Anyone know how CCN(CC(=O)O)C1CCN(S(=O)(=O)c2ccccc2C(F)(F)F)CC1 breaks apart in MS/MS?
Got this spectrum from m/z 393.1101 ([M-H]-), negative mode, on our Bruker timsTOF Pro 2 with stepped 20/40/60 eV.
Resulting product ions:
393.110 (100), 349.121 (17), 335.104 (2), 224.000 (20), 208.989 (27), 160.038 (6), 156.103 (3), 145.027 (42), 63.964 (3)
CCS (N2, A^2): 180.4
